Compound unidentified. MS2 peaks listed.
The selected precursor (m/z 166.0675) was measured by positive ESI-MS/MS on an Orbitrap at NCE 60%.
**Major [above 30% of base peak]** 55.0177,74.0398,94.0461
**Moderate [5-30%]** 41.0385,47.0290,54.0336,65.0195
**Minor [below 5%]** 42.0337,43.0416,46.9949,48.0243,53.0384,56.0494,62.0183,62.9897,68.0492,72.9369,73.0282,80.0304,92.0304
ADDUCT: [M+H]+
NEUTRAL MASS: 165.0601
PRECURSOR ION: C6H10F2NO2+
FRAGMENTS: 94.0461 C3H6F2N+; 92.0304 C3H4F2N+; 74.0398 C3H5FN+; 65.0195 C2H3F2+; 55.0177 C3H3O+; 54.0336 C3H4N+; 47.0290 C2H4F+; 41.0385 C3H5+
FORMULA: C6H9F2NO2
RDBE: 2
SMILES: O=C(O)C1CN(CC(F)F)C1
NAME: 1-(2,2-difluoroethyl)azetidine-3-carboxylic acid
